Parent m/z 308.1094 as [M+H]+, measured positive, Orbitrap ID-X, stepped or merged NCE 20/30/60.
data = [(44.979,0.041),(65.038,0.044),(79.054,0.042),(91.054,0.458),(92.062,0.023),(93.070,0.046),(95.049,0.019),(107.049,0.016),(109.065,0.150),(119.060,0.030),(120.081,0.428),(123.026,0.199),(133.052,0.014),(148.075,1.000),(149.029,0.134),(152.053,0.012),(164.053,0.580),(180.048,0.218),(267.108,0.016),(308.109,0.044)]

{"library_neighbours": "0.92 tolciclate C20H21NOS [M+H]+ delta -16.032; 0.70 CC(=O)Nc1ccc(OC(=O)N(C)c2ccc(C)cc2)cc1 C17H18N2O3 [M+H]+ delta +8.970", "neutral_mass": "307.1031", "formula": "C19H17NOS", "fragments": "180.048 C9H10NOS+; 164.053 C9H10NS+; 149.029 C8H7NS+; 120.081 C8H10N+; 93.070 C7H9+; 91.054 C7H7+; 79.054 C6H7+; 44.979 CHS+", "class": "Naphthalenes", "smiles": "Cc1cccc(N(C)C(=S)Oc2ccc3ccccc3c2)c1", "name": "tolnaftate"}
